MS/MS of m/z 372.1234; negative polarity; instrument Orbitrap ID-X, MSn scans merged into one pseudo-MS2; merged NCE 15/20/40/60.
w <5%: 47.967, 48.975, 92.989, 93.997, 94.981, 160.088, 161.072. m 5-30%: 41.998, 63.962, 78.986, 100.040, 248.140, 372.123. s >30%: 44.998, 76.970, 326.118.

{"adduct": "[M+HCOO]-", "candidate_formulas": "C14H21N3O4S (-0.2 ppm), C12H15F2N7O2 (-1.0 ppm), C15H14FN7O (+2.5 ppm), C14H19ClFN5O (-3.1 ppm), C11H22FN3O5S (-3.7 ppm); 22 CHNOPSFCl formulas within 5 ppm", "formula": "C14H21N3O4S", "fragments": "326.118 C14H20N3O4S-; 76.970 CHO2S-; 41.998 CNO-", "groups": "aniline nitrogen; sulfonamide; urea; benzene ring", "smiles": "C1OCC1(C)NC(=O)NCc1cccc(N(C)S(C)(=O)=O)c1"}
